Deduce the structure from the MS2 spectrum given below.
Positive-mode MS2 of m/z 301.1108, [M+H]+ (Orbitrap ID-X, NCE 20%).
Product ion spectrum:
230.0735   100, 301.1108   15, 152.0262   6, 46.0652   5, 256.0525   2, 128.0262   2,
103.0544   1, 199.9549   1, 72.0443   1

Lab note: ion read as [M+H]+, so M = 301.1108 - 1.0073 = 300.1035 Da.
For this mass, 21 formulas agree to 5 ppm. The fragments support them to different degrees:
C12H14F2N4O3 +0.4 ppm, 99%
C17H17ClN2O +1.9 ppm, 99%
C16H17N2O2P +2.5 ppm, 99%
C15H13FN4O2 +4.2 ppm, 99%
NOTE: C17H17ClN2O and C12H14F2N4O3 tie on coverage -> reporting C17H17ClN2O (+1.9 ppm, RDBE 10)
MS2 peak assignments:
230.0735 C14H13ClN+, loss of C3H5NO
152.0262 C8H7ClN+, loss of C9H11NO
46.0652 C2H8N+, loss of C15H10ClNO
Proposed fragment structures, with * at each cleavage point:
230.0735 *Nc1ccc(Cl)cc1C(*)(C)c1ccccc1
The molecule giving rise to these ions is CCN=C1Nc2ccc(Cl)cc2C(C)(c2ccccc2)O1 (C17H17ClN2O).
